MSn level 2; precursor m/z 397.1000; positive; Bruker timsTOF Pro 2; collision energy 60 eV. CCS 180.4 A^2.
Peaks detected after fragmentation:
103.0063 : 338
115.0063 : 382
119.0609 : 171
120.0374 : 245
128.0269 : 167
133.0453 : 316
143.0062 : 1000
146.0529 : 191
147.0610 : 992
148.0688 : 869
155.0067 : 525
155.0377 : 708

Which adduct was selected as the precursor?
[M+H]+
How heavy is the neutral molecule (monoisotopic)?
396.0920
Give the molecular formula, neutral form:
C18H19Cl2FN4O
Moieties:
urea, benzene ring, pyrrolidine, pyrazole, aryl fluoride, aryl chloride
Elucidated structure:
O=C(NCC1(c2ccc(F)cc2Cl)CC1)N1CCC(n2cc(Cl)cn2)C1
